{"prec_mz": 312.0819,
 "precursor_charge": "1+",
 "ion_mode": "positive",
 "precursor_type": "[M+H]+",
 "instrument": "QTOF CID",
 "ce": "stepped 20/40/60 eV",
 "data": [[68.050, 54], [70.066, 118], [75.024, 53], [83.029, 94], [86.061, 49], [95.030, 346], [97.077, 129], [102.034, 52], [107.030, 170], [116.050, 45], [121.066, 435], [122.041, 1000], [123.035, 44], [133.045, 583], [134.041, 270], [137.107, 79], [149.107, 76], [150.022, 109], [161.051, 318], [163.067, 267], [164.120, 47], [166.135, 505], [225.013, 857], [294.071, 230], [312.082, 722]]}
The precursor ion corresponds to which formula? C13H15FN3O3S+. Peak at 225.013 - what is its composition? C9H6FN2O2S+. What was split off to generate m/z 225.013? C4H9NO. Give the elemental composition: C13H14FN3O3S. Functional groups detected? alcohol; sulfonamide; benzene ring; pyrrolidine; pyrazole; aryl fluoride. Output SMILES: c1cccc(F)c1-n1cc(S(=O)(=O)N2CCC(O)C2)cn1.
